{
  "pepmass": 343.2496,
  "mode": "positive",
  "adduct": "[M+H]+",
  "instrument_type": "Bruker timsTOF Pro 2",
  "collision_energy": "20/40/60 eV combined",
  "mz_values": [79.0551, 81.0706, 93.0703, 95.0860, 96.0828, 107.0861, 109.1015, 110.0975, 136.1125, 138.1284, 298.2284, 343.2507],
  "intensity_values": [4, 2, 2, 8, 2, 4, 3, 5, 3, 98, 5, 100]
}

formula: C20H30N4O
smiles: CN1CCC(Nc2ccc3c(c2)CN(CC(N)=O)CC3)C2CCCC21
